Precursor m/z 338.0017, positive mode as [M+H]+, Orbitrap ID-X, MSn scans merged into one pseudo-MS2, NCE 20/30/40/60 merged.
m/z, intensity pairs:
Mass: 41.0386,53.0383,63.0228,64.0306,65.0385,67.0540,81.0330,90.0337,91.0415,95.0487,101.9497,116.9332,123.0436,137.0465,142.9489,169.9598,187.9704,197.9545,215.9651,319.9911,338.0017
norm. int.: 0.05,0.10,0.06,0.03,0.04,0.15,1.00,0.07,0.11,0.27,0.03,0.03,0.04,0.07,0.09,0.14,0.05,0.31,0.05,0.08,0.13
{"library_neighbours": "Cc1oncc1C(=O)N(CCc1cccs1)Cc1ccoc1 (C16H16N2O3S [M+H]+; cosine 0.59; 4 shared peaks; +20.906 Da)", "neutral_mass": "336.9950", "formula": "C14H12BrNO4", "fragments": "197.9545 C7H5BrNO+; 169.9598 C6H5BrN+; 95.0487 C6H7O+; 81.0330 C5H5O+; 67.0540 C5H7+", "smiles": "O=C(CCc1ccco1)Nc1cc(Br)cc(C(=O)O)c1"}
